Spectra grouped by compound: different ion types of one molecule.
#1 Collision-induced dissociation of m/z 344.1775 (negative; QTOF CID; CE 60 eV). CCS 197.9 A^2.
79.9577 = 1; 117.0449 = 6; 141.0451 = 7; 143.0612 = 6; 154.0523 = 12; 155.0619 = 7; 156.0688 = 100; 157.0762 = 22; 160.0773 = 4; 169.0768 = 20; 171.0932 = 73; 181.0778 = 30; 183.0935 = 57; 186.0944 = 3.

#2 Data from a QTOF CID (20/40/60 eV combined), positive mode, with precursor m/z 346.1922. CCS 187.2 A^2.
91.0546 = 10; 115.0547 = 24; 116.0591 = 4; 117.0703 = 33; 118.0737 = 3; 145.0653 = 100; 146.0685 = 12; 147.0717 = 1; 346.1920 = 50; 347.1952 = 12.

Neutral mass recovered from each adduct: 345.1848 from 344.1775 as [M-H]-, 345.1849 from 346.1922 as [M+H]+.
{"formula": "C22H23N3O", "fragments": "from the [M+H]+ precursor, 145.0653 C10H9O+; 117.0703 C9H9+; 115.0547 C9H7+; 91.0546 C7H7+", "smiles": "O=C(c1ccc2c(c1)CCC2)N1CCC(c2nc3ccccc3[nH]2)CC1", "name": "2-[1-(2,3-dihydro-1H-indene-5-carbonyl)piperidin-4-yl]-1H-1,3-benzodiazole"}
